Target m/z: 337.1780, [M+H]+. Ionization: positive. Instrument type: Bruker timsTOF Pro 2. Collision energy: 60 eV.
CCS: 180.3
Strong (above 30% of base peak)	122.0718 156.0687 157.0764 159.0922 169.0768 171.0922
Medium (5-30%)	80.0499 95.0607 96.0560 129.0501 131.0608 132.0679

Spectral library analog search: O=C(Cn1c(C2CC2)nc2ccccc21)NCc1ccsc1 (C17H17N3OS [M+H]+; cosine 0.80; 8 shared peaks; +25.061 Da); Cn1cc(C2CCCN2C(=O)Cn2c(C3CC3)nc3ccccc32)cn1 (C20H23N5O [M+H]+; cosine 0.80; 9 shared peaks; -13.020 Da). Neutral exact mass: 336.1699. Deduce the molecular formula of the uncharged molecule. C18H20N6O. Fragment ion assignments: 171.0922 C11H11N2+, 159.0922 C10H11N2+, 157.0764 C10H9N2+, 156.0687 C10H8N2+, 122.0718 C6H8N3+. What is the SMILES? O=C(Cn1c(C2CC2)nc2ccccc21)NCCNc1ncccn1.
